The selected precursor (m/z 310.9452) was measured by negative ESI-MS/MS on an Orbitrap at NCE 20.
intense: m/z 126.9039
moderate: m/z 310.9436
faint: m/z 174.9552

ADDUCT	[M-H]-
FORMULA	C8H10ClIN2O
SMILES	CC(CO)Nc1cc(I)c(Cl)cn1
